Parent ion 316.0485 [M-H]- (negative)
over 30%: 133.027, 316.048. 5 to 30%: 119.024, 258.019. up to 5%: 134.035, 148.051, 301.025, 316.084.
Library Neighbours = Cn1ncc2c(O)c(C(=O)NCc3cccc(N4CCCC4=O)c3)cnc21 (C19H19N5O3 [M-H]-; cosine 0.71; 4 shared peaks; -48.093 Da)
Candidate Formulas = C10H13Cl2N7O (-0.3 ppm), C16H7N5O3 (+2.8 ppm), C15H12ClN3O3 (-3.0 ppm), C8H8F5N5O3 (+3.3 ppm), C8H11F4N5O2S (-3.7 ppm); 32 CHNOPSFCl formulas within 5 ppm
Formula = C15H12ClN3O3
Name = 5-{5-[(3-CHLORO-4-METHOXYPHENYL)METHYL]-1,2,4-OXADIAZOL-3-YL}-1,2-DIHYDROPYRIDIN-2-ONE
Smiles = COc1ccc(Cc2nc(-c3ccc(=O)[nH]c3)no2)cc1Cl
Instrument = Orbitrap ID-X
Collision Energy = 20% (normalized)
